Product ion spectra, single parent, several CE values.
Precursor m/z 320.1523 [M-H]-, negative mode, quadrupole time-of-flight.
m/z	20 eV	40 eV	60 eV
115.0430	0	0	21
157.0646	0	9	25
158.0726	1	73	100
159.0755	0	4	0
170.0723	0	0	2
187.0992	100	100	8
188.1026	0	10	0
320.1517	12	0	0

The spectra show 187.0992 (C10H11N4-) as the strongest signal at low energy, with 158.0726 (C9H8N3-) taking its place at high energy.
Formula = C18H19N5O
Smiles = Cc1ccc(CC(=O)NCCc2nc(-c3ccccc3)n[nH]2)cn1
Name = 2-(6-methylpyridin-3-yl)-N-[2-(3-phenyl-1H-1,2,4-triazol-5-yl)ethyl]acetamide
